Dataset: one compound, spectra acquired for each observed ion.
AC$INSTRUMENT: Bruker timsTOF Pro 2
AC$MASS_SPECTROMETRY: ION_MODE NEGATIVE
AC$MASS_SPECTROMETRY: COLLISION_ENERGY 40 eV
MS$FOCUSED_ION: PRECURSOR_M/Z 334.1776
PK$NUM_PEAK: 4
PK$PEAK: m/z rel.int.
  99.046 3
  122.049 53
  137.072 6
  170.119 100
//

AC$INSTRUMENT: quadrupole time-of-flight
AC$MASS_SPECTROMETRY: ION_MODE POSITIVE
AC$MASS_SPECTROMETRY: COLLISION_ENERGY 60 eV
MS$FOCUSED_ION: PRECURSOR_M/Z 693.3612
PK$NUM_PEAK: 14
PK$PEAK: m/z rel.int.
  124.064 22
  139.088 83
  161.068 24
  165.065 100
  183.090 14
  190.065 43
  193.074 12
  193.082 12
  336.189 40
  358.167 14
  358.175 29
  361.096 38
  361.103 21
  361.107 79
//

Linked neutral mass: 335.1849 from 334.1776 as [M-H]-, 335.1860 from 693.3612 as [2M+Na]+
Formula	C17H25N3O4
Fragments	from the [2M+Na]+ precursor, 165.065 C8H9N2O2+, 139.088 C7H11N2O+
Smiles	COc1ncc(C)cc1NC(=O)NC(C)C1CC(C(=O)O)C1(C)C
